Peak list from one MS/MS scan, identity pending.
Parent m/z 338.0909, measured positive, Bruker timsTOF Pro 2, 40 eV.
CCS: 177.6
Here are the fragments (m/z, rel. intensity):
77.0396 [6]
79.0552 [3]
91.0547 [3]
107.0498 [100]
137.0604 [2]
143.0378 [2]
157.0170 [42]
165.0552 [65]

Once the [M+H]+ adduct is accounted for, M = 338.0909 - 1.0073 = 337.0836 Da.
Of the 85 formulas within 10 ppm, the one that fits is C15H16ClN3O4 (+2.0 ppm, RDBE 9).
Working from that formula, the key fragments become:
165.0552 C9H9O3+, loss of C6H8ClN3O
157.0170 C6H6ClN2O+, loss of C9H11NO3
107.0498 C7H7O+, loss of C8H10ClN3O3
79.0552 C6H7+, loss of C9H10ClN3O4
77.0396 C6H5+, loss of C9H12ClN3O4; phenyl
This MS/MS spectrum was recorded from Cc1c(Cl)c(C(=O)NCc2cccc(OCC(=O)O)c2)nn1C, which has the formula C15H16ClN3O4.
Remember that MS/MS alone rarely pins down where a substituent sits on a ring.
